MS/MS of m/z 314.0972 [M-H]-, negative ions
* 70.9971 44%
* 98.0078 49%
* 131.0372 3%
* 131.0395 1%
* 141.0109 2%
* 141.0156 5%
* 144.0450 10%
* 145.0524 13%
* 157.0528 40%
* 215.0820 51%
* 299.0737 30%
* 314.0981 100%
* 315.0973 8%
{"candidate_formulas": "C16H17N3O2S (+1.0 ppm), C14H19FNO4P (+2.9 ppm), C13H21N3O2S2 (-9.7 ppm); 47 CHNOPSFCl formulas within 10 ppm", "formula": "C16H17N3O2S", "fragments": "215.0820 C12H11N2O2-, 157.0528 C10H7NO-, 98.0078 C4H4NS-", "smiles": "COc1cccc2[nH]cc(CCNC(=O)c3scnc3C)c12", "instrument": "Bruker timsTOF Pro 2", "collision_energy": "stepped 20/40/60 eV", "ccs": "171.6"}
